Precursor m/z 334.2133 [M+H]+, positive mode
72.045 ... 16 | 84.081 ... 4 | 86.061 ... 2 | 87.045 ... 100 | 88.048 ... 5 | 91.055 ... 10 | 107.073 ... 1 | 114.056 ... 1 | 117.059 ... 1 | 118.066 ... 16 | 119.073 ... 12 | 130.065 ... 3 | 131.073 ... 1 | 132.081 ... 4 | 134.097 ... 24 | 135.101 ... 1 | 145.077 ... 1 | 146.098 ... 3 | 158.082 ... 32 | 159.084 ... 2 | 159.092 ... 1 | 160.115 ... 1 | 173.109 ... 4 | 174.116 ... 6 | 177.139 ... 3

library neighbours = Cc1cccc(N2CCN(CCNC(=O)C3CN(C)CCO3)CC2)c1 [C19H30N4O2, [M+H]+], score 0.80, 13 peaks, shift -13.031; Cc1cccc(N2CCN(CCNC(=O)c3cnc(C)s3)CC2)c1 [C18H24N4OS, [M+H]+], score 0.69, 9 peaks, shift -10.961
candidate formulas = C18H27N3O3 (+2.3 ppm), C16H32NO4P (-2.6 ppm), C13H27F4N3O2 (+6.3 ppm), C11H24FN9O2 (+7.0 ppm); 18 CHNOPSFCl formulas within 10 ppm
formula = C18H27N3O3
name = N-{2-[4-(3-methylphenyl)piperazin-1-yl]ethyl}-1,4-dioxane-2-carboxamide
smiles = C(CN1CCN(c2cccc(C)c2)CC1)NC(=O)C1COCCO1
instrument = Bruker timsTOF Pro 2
collision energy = 60 eV
ccs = 189.1
